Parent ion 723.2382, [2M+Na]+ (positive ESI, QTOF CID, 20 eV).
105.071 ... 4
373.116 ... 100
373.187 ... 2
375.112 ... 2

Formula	C15H19ClN6O2
Groups	amide; pyridine; aryl chloride
Smiles	Cn1nnnc1CNC(=O)c1cnc(OC2CCCCC2)c(Cl)c1
